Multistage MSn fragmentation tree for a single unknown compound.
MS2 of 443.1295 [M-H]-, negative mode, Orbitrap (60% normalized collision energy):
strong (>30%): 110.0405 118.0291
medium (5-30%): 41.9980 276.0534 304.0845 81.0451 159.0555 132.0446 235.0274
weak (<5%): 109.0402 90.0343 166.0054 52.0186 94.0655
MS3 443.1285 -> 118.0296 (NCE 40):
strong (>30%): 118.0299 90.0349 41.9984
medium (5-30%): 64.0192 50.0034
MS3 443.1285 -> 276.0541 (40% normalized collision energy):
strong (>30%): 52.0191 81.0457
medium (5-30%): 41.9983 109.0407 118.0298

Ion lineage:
C22H21ClFN4O3- -(C15H17ClFN3O2)-> C7H4NO-
C22H21ClFN4O3- -(C9H10FNO)-> C13H11ClN3O2-
formula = C22H22ClFN4O3
smiles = O=C(CN1CCC2(CC1)NC(=O)N(Cc1ccc(Cl)cc1)C2=O)Nc1ccccc1F
